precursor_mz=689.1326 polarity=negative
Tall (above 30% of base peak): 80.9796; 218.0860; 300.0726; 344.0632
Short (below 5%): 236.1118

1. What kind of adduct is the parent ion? [2M-H]-
2. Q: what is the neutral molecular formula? C14H19NO5S2
3. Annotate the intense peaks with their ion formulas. 344.0632 C14H18NO5S2-; 218.0860 C9H16NO3S-; 80.9796 C4HS-
4. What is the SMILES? O=C(O)c1csc(S(=O)(=O)NC(C2CC2)C2CCCCO2)c1
5. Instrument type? Bruker timsTOF Pro 2
6. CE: 40 eV
7. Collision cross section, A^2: 259.2
